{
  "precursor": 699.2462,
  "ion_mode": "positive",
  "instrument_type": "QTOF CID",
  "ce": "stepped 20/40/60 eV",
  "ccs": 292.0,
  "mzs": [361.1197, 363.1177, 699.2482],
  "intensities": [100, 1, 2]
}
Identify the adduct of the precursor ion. [2M+Na]+. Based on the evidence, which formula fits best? C16H22N2O4S.
